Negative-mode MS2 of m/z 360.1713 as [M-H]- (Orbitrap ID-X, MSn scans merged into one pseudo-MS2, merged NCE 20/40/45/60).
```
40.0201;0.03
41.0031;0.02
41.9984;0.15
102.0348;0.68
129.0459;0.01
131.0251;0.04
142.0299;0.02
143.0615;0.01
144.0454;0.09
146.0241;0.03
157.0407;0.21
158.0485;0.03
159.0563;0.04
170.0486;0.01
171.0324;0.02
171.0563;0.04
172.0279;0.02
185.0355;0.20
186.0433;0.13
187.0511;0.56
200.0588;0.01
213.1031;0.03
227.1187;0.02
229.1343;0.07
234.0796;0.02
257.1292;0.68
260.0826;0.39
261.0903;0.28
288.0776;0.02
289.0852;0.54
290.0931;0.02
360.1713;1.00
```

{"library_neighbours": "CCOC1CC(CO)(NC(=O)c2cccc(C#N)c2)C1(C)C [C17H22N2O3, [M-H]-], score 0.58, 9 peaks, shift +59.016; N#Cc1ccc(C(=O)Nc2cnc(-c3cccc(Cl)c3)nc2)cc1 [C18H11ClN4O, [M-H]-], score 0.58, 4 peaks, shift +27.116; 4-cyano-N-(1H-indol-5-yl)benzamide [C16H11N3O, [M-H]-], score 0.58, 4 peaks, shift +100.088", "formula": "C22H23N3O2", "fragments": "289.0852 C17H11N3O2-; 260.0826 C16H10N3O-; 257.1292 C15H17N2O2-; 187.0511 C10H7N2O2-; 185.0355 C10H5N2O2-; 157.0407 C9H5N2O-; 102.0348 C7H4N-; 41.9984 CNO-", "diagnostic_ions": "41.9984 = cyanate", "smiles": "CC(C)CCN1C(=O)CCc2cc(NC(=O)c3ccc(C#N)cc3)ccc21"}
